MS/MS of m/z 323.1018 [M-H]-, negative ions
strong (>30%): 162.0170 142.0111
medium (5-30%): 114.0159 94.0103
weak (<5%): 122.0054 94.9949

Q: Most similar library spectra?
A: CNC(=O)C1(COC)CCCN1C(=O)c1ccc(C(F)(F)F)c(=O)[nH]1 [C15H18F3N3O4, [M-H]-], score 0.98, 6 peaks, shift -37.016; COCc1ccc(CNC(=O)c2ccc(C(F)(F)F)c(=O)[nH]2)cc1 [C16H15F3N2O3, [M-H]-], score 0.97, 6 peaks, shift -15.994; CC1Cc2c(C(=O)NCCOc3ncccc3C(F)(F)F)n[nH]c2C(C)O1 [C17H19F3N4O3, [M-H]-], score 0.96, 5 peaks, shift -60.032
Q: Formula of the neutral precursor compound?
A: C16H15F3N2O2
Q: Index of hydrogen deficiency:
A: 9
Q: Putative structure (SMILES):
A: CCc1ccccc1CNC(=O)c1ccc(C(F)(F)F)c(=O)[nH]1
Q: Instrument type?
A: Bruker timsTOF Pro 2
Q: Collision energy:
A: 40 eV
Q: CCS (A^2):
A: 177.1
